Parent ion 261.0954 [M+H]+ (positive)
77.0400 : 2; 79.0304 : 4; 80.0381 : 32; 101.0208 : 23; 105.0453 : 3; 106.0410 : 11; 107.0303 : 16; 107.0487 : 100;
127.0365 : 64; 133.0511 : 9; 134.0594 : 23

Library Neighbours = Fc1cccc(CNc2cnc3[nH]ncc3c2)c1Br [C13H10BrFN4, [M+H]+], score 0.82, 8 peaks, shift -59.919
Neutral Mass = 260.0874
Formula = C13H10F2N4
Fragments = 134.0594 C6H6N4+; 133.0511 C6H5N4+; 127.0365 C7H5F2+; 107.0303 C7H4F+
Groups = benzene ring, pyridine, pyrazole, aryl fluoride
Smiles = Fc1cccc(F)c1CNc1cnc2[nH]ncc2c1
Instrument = Bruker timsTOF Pro 2
Collision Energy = 60 eV
Ccs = 157.3
